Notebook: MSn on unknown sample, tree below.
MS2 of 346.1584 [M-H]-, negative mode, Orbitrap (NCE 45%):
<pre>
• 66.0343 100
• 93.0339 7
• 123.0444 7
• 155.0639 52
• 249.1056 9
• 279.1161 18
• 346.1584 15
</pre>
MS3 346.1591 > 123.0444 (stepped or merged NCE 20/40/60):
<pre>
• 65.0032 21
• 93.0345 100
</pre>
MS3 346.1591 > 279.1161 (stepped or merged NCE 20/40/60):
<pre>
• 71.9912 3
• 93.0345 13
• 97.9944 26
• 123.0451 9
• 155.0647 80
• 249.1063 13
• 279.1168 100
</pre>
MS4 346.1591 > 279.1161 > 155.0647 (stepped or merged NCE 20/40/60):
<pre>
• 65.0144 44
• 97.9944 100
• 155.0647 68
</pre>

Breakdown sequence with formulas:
C18H24N3O2S- -(C11H17N3S)-> C7H7O2-
C18H24N3O2S- -(C4H5N)-> C14H19N2O2S- -(C7H8O2)-> C7H11N2S-
From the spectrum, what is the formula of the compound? C18H25N3O2S
Structure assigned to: N-(4-tert-butyl-1,3-thiazol-2-yl)-2-[4-(1H-pyrrol-1-yl)tetrahydro-2H-pyran-4-yl]acetamide
What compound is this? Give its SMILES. CC(C)(C)c1csc(NC(=O)CC2(n3cccc3)CCOCC2)n1
